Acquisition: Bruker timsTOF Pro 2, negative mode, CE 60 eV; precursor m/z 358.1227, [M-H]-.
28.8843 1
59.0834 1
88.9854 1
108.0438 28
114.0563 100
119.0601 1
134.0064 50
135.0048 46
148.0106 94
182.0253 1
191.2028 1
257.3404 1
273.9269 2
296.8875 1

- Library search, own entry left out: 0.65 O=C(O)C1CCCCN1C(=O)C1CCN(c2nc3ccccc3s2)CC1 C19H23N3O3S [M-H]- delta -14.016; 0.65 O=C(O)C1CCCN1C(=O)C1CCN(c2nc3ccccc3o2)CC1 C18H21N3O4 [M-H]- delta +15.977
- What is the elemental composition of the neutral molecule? C18H21N3O3S
- Does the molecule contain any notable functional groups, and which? carboxylic acid, amide, benzene ring, piperidine, pyrrolidine, thiazole
- Inferred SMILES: O=C(O)C1CCCN1C(=O)C1CCN(c2nc3ccccc3s2)CC1
